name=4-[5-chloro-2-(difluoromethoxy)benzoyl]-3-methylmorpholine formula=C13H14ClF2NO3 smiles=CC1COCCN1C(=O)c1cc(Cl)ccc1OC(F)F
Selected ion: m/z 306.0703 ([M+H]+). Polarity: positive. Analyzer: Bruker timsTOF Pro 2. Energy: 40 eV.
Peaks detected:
>30% at m/z 204.9867	154.9895	132.0821	74.0402.
5-30% at m/z 228.0224	128.9901	112.0758.
<5% at m/z 184.9824	181.0054	126.9937	99.0014.
Collision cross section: 160.0
